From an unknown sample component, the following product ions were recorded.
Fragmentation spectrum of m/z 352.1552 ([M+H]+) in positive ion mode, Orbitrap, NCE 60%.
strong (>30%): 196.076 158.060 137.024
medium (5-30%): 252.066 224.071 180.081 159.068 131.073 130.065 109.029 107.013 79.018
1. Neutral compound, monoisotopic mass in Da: 351.1471
2. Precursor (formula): C21H22NO4+
3. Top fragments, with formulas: 252.066 C15H10NO3+; 224.071 C14H10NO2+; 196.076 C13H10NO+; 159.068 C10H9NO+; 158.060 C10H8NO+; 137.024 C7H5O3+; 130.065 C9H8N+; 107.013 C6H3O2+
4. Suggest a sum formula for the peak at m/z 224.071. C14H10NO2+
5. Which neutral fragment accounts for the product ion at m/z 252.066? C6H12O
6. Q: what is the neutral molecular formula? C21H21NO4
7. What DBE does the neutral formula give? 12
8. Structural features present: lactam; benzene ring
9. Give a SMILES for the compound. CCCCCN1C(=O)C2(COc3cc4c(cc32)OCO4)c2ccccc21
